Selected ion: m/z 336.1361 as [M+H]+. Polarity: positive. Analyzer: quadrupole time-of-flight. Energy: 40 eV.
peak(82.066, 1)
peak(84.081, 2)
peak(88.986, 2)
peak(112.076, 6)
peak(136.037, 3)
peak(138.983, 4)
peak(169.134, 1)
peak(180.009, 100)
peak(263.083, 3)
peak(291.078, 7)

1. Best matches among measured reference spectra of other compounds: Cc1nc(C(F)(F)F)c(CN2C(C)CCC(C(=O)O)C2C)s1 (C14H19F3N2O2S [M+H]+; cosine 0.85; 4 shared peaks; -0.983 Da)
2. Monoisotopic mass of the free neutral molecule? 335.1279
3. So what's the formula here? C14H20F3N3OS
4. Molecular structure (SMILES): CCNC(=O)C1CCN(Cc2sc(C)nc2C(F)(F)F)CC1
